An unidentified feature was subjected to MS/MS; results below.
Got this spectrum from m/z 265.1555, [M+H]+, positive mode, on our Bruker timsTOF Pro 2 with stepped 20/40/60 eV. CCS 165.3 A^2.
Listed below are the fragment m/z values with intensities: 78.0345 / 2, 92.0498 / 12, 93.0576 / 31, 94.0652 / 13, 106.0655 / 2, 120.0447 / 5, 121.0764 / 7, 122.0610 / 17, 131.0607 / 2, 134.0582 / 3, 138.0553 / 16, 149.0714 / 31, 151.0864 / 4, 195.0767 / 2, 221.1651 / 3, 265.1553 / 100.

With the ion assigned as [M+H]+, the free molecule has mass 265.1555 - 1.0073 = 264.1482.
Entry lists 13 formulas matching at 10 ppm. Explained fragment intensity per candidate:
C14H20N2O3 +3.1 ppm, 82%
C12H22F2N2S +4.0 ppm, 30%
C12H17FN6 -6.2 ppm, 44%
C8H21N6O2P +7.1 ppm, 41%
C7H17FN8O2 +9.0 ppm, 53%
Fragment-based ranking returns C14H20N2O3; error = +3.1 ppm, RDBE = 6.
Fragment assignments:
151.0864 C8H11N2O+, loss of C6H10O2
149.0714 C8H9N2O+, loss of C6H12O2
138.0553 C7H8NO2+, loss of C7H13NO
122.0610 C7H8NO+, loss of C7H13NO2
121.0764 C7H9N2+, loss of C7H12O3
120.0447 C7H6NO+, loss of C7H15NO2
94.0652 C6H8N+, loss of C8H13NO3
93.0576 C6H7N+, loss of C8H14NO3
92.0498 C6H6N+, loss of C8H15NO3
Portions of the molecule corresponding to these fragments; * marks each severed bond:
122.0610 *C(=O)c1ccc(C)nc1
120.0447 *C(=O)c1ccc(C)nc1
94.0652 *c1ccc(C)nc1
93.0576 *c1ccc(C)nc1
Annotated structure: 2-[N-(2,2-dimethylpropyl)-1-(6-methylpyridin-3-yl)formamido]acetic acid (C14H20N2O3), Cc1ccc(C(=O)N(CC(=O)O)CC(C)(C)C)cn1
